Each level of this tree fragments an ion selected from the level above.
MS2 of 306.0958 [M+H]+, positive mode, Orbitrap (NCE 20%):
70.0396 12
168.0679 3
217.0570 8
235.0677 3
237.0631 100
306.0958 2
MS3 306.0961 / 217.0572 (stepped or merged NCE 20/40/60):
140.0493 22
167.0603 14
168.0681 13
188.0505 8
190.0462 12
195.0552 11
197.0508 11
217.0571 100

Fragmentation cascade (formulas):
C14H11F3N5+, minus C2H4FN3 gives C12H7F2N2+
1. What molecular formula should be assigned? C14H10F3N5
2. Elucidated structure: FC(F)(F)c1cccc(-n2cccc2C=Nn2cnnc2)c1
